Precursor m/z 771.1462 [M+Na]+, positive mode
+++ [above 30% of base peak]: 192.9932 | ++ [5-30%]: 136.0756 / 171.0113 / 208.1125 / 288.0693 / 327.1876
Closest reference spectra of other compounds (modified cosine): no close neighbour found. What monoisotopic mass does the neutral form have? 748.1583. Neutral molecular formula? C37H36N2O9S3. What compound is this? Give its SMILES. CCN(Cc1cccc(S(=O)(=O)[O-])c1)c1ccc(C(=C2C=CC(=[N+](CC)Cc3cccc(S(=O)(=O)O)c3)C=C2)c2ccccc2S(=O)(=O)O)cc1. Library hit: Brillant blue. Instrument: Orbitrap ID-X. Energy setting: NCE 20/45/60 merged.
